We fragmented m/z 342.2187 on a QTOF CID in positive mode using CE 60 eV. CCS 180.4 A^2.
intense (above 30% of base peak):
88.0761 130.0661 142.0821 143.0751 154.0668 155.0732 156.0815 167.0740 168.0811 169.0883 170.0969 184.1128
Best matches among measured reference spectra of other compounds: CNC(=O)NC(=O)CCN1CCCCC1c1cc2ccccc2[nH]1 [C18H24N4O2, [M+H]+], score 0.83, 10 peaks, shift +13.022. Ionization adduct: [M+H]+. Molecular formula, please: C20H27N3O2. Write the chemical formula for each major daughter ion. 184.1128 C13H14N+; 168.0811 C12H10N+; 156.0815 C11H10N+; 143.0751 C10H9N+; 130.0661 C9H8N+. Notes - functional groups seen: amide; tertiary amine; benzene ring; indole; piperidine; morpholine. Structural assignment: O=C(CCN1CCCCC1c1cc2ccccc2[nH]1)N1CCOCC1.
